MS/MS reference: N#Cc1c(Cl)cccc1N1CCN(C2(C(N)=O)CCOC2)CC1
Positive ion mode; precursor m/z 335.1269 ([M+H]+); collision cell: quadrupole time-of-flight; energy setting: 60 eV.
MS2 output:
131.0732: 17
144.0684: 12
155.0606: 20
156.0664: 24
158.0841: 10
163.0060: 100
164.0267: 10
165.0219: 66
166.0348: 16
178.0293: 12
179.0371: 44
191.0370: 99
203.0348: 19
204.0330: 42
218.0486: 33
219.0557: 76
